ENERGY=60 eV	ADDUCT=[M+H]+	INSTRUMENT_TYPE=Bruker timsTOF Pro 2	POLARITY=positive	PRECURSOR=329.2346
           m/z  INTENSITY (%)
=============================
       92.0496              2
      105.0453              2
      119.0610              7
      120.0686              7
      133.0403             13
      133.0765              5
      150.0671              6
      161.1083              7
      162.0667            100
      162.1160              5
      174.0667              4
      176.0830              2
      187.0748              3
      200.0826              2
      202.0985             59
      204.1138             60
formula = C19H28N4O
rdbe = 8
smiles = c1cc(CNC(=O)N(C2CCCC2)C2CC2)cnc1N1CCCC1
